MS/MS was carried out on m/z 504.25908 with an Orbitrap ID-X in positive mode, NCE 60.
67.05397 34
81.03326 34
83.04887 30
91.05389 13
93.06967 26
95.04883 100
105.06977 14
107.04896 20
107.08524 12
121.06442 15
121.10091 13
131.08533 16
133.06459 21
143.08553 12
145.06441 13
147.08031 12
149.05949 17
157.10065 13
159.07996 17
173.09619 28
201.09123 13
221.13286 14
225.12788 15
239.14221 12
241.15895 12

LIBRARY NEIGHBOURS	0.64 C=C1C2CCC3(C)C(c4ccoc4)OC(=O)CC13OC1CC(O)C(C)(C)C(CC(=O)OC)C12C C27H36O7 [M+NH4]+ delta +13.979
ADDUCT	[M+NH4]+
CANDIDATE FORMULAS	C27H34O8 (-0.2 ppm), C14H32F5N8O3P (-0.5 ppm), C12H33ClF2N10O6 (+2.3 ppm), C31H32ClFN2 (+3.0 ppm); 111 CHNOPSFCl formulas within 5 ppm
FORMULA	C27H34O8
PRECURSOR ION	C27H38NO8+
NP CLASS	Terpenoids; Triterpenoids; Limonoids
GROUPS	ester, lactone, ketone, alcohol, methoxy, furan
SMILES	C=C1C2CCC3(C)C(c4ccoc4)OC(=O)CC13OC1CC(=O)C(C)(C)C(C(O)C(=O)OC)C12C
NAME	Methyl 6-hydroxyangolensate
MAIN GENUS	Khaya
